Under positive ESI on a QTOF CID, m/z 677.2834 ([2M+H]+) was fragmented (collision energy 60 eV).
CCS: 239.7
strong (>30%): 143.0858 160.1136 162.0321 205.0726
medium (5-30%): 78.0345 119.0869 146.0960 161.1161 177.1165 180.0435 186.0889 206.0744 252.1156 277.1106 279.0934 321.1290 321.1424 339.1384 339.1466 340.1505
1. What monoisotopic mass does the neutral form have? 338.1379
2. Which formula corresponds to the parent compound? C18H18N4O3
3. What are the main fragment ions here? 205.0726 C9H9N4O2+, 160.1136 C11H14N+, 143.0858 C11H11+
4. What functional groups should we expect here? amide; benzene ring; pyridine; morpholine
5. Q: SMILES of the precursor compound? CC1(c2ccccc2)CN(C(=O)c2cccn3c(=O)[nH]nc23)CCO1
6. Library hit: 8-(2-methyl-2-phenylmorpholine-4-carbonyl)-2H,3H-[1,2,4]triazolo[4,3-a]pyridin-3-one
